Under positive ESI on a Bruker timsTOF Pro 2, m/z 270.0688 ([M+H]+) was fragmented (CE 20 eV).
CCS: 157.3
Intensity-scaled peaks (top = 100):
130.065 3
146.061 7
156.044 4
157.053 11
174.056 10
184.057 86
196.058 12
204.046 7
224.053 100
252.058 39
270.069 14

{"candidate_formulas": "C11H9F2N3O3 (+1.2 ppm), C11H12ClF4N (+7.7 ppm), C13H16ClNOS (-9.6 ppm); 28 CHNOPSFCl formulas within 10 ppm", "formula": "C11H9F2N3O3", "fragments": "252.058 C11H8F2N3O2+", "smiles": "Cc1c(C(=O)O)nnn1-c1ccc(OC(F)F)cc1"}
